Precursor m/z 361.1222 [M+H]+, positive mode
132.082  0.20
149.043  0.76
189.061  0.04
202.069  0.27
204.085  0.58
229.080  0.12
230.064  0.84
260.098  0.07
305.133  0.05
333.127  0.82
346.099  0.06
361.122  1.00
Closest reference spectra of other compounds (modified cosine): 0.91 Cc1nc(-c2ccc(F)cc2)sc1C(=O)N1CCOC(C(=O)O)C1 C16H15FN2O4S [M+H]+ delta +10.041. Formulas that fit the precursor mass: C18H20N2O4S (+1.5 ppm), C17H25ClO4S (-3.6 ppm), C10H19ClF2N6O4 (+6.9 ppm), C22H12N6 (+7.2 ppm), C15H16N6O5 (-9.1 ppm); 108 CHNOPSFCl formulas within 10 ppm. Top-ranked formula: C18H20N2O4S. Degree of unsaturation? 10. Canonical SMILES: CCc1ccc(-c2nc(C)c(C(=O)N3CCOC(C(=O)O)C3)s2)cc1. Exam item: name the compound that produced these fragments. 4-[2-(4-ethylphenyl)-4-methyl-1,3-thiazole-5-carbonyl]morpholine-2-carboxylic acid. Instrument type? Bruker timsTOF Pro 2. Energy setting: 40 eV. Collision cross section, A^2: 187.7.
